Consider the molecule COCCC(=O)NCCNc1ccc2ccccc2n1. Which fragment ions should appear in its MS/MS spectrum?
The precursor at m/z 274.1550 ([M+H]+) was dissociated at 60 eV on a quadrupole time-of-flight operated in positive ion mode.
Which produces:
77.039 48 <C6H5+>, 98.060 284 <C5H8NO+>, 101.039 154, 128.050 999 <C9H6N+>, 130.065 20 <C9H8N+>, 143.073 21, 144.082 69, 145.077 111 <C9H9N2+>, 169.077 24 <C11H9N2+>, 171.092 144 <C11H11N2+>
CCS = 163.7
